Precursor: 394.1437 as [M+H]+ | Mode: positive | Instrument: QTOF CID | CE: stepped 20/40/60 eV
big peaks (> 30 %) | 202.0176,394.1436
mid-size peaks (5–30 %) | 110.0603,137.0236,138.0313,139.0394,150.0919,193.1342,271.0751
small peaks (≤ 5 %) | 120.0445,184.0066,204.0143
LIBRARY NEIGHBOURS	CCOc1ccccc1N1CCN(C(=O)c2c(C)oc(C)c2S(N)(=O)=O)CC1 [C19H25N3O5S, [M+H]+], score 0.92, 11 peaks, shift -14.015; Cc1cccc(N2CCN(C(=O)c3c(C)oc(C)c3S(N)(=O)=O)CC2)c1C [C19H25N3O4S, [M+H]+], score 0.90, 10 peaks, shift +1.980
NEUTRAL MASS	393.1358
FORMULA	C18H23N3O5S
GROUPS	amide, methoxy, aniline nitrogen, sulfonamide, benzene ring, piperazine, furan
SMILES	COc1ccccc1N1CCN(C(=O)c2c(C)oc(C)c2S(N)(=O)=O)CC1
